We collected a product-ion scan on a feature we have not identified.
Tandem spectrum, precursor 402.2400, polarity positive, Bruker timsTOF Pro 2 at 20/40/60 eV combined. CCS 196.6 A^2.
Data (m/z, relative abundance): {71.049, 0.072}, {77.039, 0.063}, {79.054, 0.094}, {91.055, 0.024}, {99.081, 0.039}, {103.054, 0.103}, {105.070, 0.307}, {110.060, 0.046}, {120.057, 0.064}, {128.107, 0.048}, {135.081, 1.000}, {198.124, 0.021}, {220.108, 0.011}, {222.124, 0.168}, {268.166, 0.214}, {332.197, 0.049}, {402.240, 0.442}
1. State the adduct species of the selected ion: [M+H]+
2. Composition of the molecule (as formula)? C22H31N3O4
3. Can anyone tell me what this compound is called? 4-ethoxy-1-[1-(3-methoxyphenyl)ethyl]-4-{3-[(2R)-oxolan-2-yl]-1,2,4-oxadiazol-5-yl}piperidine
4. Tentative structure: CCOC1(c2nc(C3CCCO3)no2)CCN(C(C)c2cccc(OC)c2)CC1
